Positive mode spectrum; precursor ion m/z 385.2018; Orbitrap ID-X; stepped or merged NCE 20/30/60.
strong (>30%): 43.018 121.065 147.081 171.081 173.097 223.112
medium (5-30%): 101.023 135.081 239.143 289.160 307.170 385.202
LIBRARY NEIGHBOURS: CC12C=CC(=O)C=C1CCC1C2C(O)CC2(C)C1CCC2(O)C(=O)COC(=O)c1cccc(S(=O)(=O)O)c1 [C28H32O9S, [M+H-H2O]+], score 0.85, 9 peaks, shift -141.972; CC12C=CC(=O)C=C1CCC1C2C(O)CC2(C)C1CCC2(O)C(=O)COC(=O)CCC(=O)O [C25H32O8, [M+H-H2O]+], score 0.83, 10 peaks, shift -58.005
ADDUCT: [M+H-H2O]+
FORMULA: C23H30O6
PRECURSOR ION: C23H29O5+
FRAGMENTS: 173.097 C12H13O+; 171.081 C12H11O+; 147.081 C10H11O+; 121.065 C8H9O+; 43.018 C2H3O+
NP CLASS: Terpenoids; Steroids; Pregnane steroids
NAME: prednisolone acetate
SMILES: CC(=O)OCC(=O)C1(O)CCC2C3CCC4=CC(=O)C=CC4(C)C3C(O)CC21C
REPORTED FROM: Rehmannia glutinosa
